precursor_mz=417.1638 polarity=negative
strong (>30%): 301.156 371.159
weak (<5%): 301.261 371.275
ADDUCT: [M+HCOO]-
NEUTRAL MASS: 372.1661
FORMULA: C18H23F3N2O3
FRAGMENTS: 371.159 C18H22F3N2O3-; 301.156 C17H21N2O3-
NEUTRAL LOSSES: CH2O2 (formic acid from the adduct) to 371.159
SMILES: CCC(NC(=O)C1CCCN(C(=O)c2ccccc2)C1)C(O)C(F)(F)F
INSTRUMENT: Bruker timsTOF Pro 2
COLLISION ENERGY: 20 eV
CCS: 190.6
